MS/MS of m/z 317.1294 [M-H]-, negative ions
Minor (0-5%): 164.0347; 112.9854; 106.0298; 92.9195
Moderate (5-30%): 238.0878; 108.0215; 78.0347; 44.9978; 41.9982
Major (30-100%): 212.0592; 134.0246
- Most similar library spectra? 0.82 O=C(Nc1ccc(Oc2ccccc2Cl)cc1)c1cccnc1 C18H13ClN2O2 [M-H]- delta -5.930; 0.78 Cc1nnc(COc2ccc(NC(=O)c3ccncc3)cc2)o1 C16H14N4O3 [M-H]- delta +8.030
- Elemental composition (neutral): C20H18N2O2
- Proposed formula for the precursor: C20H17N2O2-
- Which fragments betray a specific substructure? 41.9982 = cyanate
- Deduced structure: Cc1ccc(Oc2ccc(NC(=O)c3ccncc3)cc2)cc1C
- Which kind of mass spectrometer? Orbitrap ID-X
- Collision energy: NCE 60%
